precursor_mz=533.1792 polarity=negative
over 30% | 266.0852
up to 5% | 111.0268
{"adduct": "[2M-H]-", "formula": "C13H17NO3S", "fragments": "266.0852 C13H16NO3S-", "smiles": "CCc1ccsc1C(=O)N1CCC(C(=O)O)CC1", "instrument": "Bruker timsTOF Pro 2", "collision_energy": "20 eV", "ccs": "235.8"}
